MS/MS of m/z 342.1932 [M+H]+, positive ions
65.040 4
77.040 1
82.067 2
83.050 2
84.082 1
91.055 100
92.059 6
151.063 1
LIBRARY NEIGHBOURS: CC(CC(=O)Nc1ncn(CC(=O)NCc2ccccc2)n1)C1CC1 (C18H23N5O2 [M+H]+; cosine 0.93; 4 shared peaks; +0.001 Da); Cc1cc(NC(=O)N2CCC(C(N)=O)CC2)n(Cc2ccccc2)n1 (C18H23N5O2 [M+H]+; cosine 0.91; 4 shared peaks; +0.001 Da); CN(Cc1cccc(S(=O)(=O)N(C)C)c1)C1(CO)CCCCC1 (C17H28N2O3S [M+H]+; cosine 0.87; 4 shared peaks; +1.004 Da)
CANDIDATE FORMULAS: C18H23N5O2 (+2.2 ppm), C15H27ClF3N3 (+4.0 ppm), C15H27N5O2S (-7.7 ppm); 32 CHNOPSFCl formulas within 10 ppm
FORMULA: C18H23N5O2
FRAGMENTS: 91.055 C7H7+, 65.040 C5H5+
DIAGNOSTIC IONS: 91.055 = benzyl/tropylium
SMILES: CC1CN(Cc2ccccc2)CC1C(=O)Nc1cnn(CC(N)=O)c1
INSTRUMENT: Bruker timsTOF Pro 2
COLLISION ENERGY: 60 eV
CCS: 182.3
